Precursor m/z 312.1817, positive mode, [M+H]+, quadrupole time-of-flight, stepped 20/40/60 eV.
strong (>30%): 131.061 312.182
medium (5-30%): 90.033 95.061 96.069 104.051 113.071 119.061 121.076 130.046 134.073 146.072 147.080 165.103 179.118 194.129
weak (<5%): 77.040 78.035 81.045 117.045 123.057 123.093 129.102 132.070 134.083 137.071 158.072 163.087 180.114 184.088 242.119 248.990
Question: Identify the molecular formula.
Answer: C17H21N5O
Question: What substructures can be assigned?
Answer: secondary amine; pyridine; imidazole
Question: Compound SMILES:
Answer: Cn1ccnc1C1OCCCC1NCc1cccc2nccn12
